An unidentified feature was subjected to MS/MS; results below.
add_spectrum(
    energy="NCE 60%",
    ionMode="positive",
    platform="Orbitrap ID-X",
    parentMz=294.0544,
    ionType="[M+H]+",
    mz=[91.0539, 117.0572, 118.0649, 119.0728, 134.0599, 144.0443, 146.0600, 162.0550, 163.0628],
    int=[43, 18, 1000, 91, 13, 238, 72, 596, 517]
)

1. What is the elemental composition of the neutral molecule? C12H11N3O4S
2. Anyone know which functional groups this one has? carboxylic acid; aniline nitrogen; sulfonamide; benzene ring; imidazole
3. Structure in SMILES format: N1(S(=O)(=O)c2cnc[nH]2)CCc2cc(C(=O)O)ccc21
